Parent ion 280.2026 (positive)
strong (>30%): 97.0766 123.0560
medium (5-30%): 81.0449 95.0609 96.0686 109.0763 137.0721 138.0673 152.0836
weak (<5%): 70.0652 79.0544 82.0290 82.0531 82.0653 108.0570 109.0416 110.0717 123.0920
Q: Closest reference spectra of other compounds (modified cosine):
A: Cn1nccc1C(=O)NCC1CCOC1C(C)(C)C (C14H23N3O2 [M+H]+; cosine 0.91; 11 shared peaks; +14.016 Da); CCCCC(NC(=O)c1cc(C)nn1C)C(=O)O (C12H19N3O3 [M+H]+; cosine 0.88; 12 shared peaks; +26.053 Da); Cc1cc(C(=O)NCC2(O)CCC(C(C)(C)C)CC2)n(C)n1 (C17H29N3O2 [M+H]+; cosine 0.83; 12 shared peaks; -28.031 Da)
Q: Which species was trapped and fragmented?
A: [M+H]+
Q: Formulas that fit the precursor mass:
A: C8H25N9S (-0.1 ppm), C12H26FN3O3 (-1.8 ppm), C15H25N3O2 (+2.3 ppm), C13H30NO3P (-3.6 ppm), C8H22FN9O (+7.8 ppm); 8 CHNOPSFCl formulas within 10 ppm
Q: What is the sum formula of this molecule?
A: C15H25N3O2
Q: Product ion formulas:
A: 152.0836 C7H10N3O+, 138.0673 C6H8N3O+, 137.0721 C7H9N2O+, 123.0560 C6H7N2O+, 97.0766 C5H9N2+, 96.0686 C5H8N2+, 95.0609 C5H7N2+, 81.0449 C4H5N2+
Q: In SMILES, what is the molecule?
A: C(=O)(NCC1CCOC1C(C)(C)C)c1cc(C)nn1C
Q: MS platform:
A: Bruker timsTOF Pro 2
Q: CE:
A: 60 eV
Q: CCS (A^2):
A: 174.6
